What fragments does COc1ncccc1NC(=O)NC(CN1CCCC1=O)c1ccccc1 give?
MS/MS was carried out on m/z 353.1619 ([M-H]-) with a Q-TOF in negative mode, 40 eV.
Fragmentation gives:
108.033 (1.00) "C5H4N2O-", 123.056 (0.23) "C6H7N2O-", 84.046 (0.06) "C4H6NO-"
CCS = 200.2
